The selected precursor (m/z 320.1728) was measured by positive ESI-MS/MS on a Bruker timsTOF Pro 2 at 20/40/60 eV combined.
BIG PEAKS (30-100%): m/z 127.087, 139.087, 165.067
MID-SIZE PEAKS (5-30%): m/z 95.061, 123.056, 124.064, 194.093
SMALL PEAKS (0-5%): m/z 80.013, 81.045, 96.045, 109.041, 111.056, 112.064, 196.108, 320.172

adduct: [M+H]+
candidate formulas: C15H21N5O3 (+3.4 ppm), C10H21F4N5O2 (+7.5 ppm), C10H19F2N9O (-8.0 ppm), C15H24ClF2N3 (+8.9 ppm), C20H21N3O (-9.2 ppm); 21 CHNOPSFCl formulas within 10 ppm
formula: C15H21N5O3
fragments: 165.067 C8H9N2O2+, 139.087 C7H11N2O+, 127.087 C6H11N2O+
smiles: c1(C(=O)NCc2c(C)nn(C)c2OC)nn2c(c1C)OCCC2
